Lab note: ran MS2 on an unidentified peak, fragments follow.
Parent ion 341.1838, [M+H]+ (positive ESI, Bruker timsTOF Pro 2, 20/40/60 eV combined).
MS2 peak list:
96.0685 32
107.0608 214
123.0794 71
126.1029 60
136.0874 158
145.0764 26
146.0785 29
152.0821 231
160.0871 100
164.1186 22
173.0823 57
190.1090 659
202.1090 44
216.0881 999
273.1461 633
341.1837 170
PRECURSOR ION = C16H21N8O+
FRAGMENTS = 273.1461 C13H17N6O+, 216.0881 C10H10N5O+, 190.1090 C9H12N5+, 152.0821 C7H10N3O+, 107.0608 C6H7N2+
FORMULA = C16H20N8O
RDBE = 11
SMILES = Cc1cc(C)nc(-n2nccc2NC(=O)NCCCn2ccnc2)n1
NAME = 3-[1-(4,6-dimethylpyrimidin-2-yl)-1H-pyrazol-5-yl]-1-[3-(1H-imidazol-1-yl)propyl]urea
